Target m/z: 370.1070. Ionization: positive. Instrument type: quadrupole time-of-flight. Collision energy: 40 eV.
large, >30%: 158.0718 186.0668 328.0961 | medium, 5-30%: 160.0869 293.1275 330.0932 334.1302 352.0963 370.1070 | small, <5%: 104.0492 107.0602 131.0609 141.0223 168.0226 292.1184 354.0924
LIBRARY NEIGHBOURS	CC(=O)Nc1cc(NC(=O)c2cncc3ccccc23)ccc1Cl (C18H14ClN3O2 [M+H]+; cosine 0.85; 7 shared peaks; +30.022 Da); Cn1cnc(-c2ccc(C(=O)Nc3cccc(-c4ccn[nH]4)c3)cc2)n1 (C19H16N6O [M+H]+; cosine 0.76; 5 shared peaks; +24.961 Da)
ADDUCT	[M+H]+
NEUTRAL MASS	369.0993
FORMULA	C18H16ClN5O2
NEUTRAL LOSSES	H2O (water) to 352.0963; C2H2O (ketene) to 328.0961
NAME	N-(3-chloro-4-acetamidophenyl)-5-(1-methyl-1H-pyrazol-4-yl)pyridine-3-carboxamide
SMILES	CC(=O)Nc1ccc(NC(=O)c2cncc(-c3cnn(C)c3)c2)cc1Cl
